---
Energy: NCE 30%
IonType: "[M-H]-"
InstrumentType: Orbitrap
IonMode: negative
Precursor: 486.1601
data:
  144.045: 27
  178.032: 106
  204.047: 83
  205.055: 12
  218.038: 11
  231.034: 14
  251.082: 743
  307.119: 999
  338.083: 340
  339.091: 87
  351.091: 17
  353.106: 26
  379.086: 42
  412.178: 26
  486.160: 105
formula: C26H25N5O3S
groups: amide; methoxy; thioether; benzene ring
smiles: COc1ccccc1C(=O)Nc1ccc(-c2nnc(SCC(=O)Nc3ccc(C)cc3)n2C)cc1
name: 2-methoxy-N-[4-(4-methyl-5-{[2-oxo-2-(4-toluidino)ethyl]sulfanyl}-4H-1,2,4-triazol-3-yl)phenyl]benzamide
